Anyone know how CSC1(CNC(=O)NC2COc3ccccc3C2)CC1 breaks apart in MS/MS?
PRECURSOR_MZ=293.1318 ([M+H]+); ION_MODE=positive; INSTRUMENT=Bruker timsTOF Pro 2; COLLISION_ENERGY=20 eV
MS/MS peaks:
LARGE: [118.069 [C5H12NS+], 101.042 [C5H9S+], 150.092 [C9H12NO+], 133.065 [C9H9O+]]
MEDIUM: [70.066 [C4H8N+]]
SMALL: [293.132 [C15H21N2O2S+], 144.048 [C6H10NOS+], 73.011 [C3H5S+], 105.071 [C8H9+]]
Ion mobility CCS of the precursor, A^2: 169.4
